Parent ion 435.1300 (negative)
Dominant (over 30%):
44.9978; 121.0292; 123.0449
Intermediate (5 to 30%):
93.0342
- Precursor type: [M+HCOO]-
- Which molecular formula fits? C20H22O8
- What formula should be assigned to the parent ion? C21H23O10-
- Major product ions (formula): 123.0449 C7H7O2-; 121.0292 C7H5O2-; 93.0342 C6H5O-; 44.9978 CHO2-
- Which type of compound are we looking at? Organooxygen compounds / Carbohydrates and carbohydrate conjugates
- Please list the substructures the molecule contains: ester, alcohol, glycoside, benzene ring
- Proposed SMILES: O=C(OCC1OC(Oc2ccccc2CO)C(O)C(O)C1O)c1ccccc1
- Annotated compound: Populin
- MS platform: Orbitrap ID-X
- Which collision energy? 60% (normalized)
